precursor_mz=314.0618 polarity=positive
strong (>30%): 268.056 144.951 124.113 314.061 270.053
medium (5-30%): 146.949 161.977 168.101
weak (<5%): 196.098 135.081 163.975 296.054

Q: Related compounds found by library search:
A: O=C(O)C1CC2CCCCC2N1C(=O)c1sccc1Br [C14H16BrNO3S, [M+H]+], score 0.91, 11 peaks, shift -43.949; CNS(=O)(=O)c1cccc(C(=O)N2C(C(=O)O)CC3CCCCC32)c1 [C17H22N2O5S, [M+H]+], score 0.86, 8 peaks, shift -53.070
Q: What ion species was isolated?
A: [M+H]+
Q: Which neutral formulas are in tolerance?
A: C14H16ClNO3S (+1.9 ppm), C11H15Cl2F2N3O (-4.8 ppm), C12H13ClFN5S (-6.1 ppm), C13H13FNO5P (+9.5 ppm); 70 CHNOPSFCl formulas within 10 ppm
Q: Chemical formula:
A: C14H16ClNO3S
Q: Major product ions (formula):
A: 296.054 C14H15ClNO2S+; 268.056 C13H15ClNOS+; 196.098 C10H14NO3+; 168.101 C9H14NO2+; 161.977 C5H5ClNOS+; 144.951 C5H2ClOS+; 135.081 C9H11O+; 124.113 C8H14N+
Q: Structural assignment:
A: O=C(O)C1CC2CCCCC2N1C(=O)c1ccc(Cl)s1
Q: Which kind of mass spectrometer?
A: Bruker timsTOF Pro 2
Q: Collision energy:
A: 20 eV
Q: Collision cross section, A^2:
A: 166.5
